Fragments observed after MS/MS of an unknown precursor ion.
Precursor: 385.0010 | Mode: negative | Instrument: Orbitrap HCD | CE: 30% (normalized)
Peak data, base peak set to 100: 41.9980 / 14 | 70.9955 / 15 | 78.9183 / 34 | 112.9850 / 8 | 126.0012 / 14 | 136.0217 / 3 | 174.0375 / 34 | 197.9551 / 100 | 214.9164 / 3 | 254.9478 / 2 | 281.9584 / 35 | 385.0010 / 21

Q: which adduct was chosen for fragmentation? [M-H]-. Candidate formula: C18H15BrN2OS. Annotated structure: Cc1nc(-c2ccccc2)sc1CNC(=O)c1cccc(Br)c1.
